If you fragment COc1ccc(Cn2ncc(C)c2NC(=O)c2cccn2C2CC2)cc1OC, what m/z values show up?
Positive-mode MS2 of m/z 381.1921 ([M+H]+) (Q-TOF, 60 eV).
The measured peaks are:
77.0394 (4), 90.0471 (6), 91.0549 (8), 105.0342 (4), 106.0421 (7), 107.0499 (42), 108.0575 (16), 118.0421 (4), 135.0449 (13), 136.0522 (7), 151.0760 (100)
